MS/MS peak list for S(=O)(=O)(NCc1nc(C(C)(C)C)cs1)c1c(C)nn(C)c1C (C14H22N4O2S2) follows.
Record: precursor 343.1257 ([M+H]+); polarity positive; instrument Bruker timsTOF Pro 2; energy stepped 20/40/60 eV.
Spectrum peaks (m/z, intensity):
STRONG at m/z 111.092 [C6H11N2+] 154.069 [C8H12NS+] 173.039 233.042 [C8H13N2O2S2+] 343.126 [C14H23N4O2S2+].
MEDIUM at m/z 93.071 99.027 109.077 [C6H9N2+] 113.043.
Ion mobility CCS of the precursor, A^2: 178.9
